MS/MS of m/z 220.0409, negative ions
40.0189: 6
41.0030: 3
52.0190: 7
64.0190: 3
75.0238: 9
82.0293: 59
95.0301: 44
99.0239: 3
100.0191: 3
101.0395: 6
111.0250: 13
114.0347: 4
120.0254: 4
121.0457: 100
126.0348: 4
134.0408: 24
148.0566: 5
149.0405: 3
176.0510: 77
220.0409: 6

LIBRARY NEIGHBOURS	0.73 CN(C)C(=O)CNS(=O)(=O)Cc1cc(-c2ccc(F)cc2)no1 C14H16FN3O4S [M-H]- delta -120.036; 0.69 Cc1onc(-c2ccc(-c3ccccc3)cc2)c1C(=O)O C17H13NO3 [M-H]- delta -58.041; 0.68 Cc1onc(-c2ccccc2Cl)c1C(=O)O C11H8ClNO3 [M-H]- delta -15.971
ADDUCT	[M-H]-
FORMULA	C11H8FNO3
PRECURSOR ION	C11H7FNO3-
SMILES	Cc1onc(-c2ccc(F)cc2)c1C(=O)O
INSTRUMENT	Orbitrap ID-X, MSn scans merged into one pseudo-MS2
COLLISION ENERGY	merged NCE 15/20/40/60
